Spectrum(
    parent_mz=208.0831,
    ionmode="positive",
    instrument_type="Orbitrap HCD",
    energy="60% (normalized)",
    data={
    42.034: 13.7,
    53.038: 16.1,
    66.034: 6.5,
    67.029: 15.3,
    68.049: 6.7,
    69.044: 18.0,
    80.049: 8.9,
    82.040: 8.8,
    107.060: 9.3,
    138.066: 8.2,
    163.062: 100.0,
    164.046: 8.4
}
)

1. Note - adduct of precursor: [M+H]+
2. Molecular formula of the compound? C8H9N5O2
3. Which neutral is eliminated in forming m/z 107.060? C2H3N3O2
4. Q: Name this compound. 1,3-dimethyl-5-(1H-1,2,4-triazol-1-yl)-1H-pyrazole-4-carboxylic acid
5. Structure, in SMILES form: c1(C(=O)O)c(C)nn(C)c1-n1cncn1
